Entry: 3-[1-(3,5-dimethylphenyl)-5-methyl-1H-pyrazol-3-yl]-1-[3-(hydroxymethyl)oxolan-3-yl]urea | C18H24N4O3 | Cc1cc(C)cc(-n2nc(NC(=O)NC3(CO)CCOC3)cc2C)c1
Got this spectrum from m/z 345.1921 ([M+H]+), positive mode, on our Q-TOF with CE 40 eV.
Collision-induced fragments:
71.0493 (3)
83.0493 (3)
101.0596 (2)
118.0868 (2)
145.0889 (7)
158.0970 (8)
159.0937 (8)
160.1132 (6)
161.1082 (9)
185.1074 (4)
188.0829 (3)
202.1346 (34)
227.1299 (3)
228.1138 (100)
